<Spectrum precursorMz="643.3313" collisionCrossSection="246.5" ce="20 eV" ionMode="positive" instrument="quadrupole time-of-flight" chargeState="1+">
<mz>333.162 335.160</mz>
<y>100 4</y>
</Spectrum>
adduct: [2M+Na]+
formula: C16H26N2O2S
precursor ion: C32H52N4NaO4S2+
